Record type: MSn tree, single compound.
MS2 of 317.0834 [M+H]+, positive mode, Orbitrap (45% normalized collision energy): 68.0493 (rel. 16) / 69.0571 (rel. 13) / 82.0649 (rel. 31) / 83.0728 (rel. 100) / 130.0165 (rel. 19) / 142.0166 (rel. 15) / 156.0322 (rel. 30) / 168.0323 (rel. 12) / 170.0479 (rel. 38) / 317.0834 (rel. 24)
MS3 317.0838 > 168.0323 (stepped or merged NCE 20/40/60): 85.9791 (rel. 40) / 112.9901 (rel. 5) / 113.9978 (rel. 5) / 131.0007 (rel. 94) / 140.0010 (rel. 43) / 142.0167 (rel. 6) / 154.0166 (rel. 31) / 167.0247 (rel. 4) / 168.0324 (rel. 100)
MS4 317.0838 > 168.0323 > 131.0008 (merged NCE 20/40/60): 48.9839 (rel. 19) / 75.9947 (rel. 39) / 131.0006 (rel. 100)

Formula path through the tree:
C12H18ClN4O2S+ -(C5H11NO2S)-> C7H7ClN3+
{"formula": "C12H17ClN4O2S", "smiles": "O=S(=O)(C1CC1)N1CCCN(c2ncc(Cl)cn2)CC1"}
